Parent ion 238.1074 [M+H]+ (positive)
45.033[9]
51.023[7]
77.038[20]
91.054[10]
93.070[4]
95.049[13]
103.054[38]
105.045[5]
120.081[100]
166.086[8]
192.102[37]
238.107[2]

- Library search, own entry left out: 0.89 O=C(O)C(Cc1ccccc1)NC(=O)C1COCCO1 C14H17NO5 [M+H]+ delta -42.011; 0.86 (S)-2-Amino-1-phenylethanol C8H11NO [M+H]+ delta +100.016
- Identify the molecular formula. C12H15NO4
- Parent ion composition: C12H16NO4+
- Fragmentation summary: 192.102 C11H14NO2+; 166.086 C9H12NO2+; 120.081 C8H10N+; 103.054 C8H7+; 93.070 C7H9+; 91.054 C7H7+; 77.038 C6H5+; 45.033 C2H5O+
- Which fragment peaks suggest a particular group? 120.081 = phenylalanine immonium; 91.054 = benzyl/tropylium; 77.038 = phenyl
- What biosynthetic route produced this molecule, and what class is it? Amino acids and Peptides > Small peptides
- Output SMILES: CC(O)C(=O)NC(Cc1ccccc1)C(=O)O
- Putative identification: N-lactoyl-phenylalanine
- Instrument: Orbitrap ID-X, MSn scans merged into one pseudo-MS2
- Energy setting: merged NCE 15/20/40/60
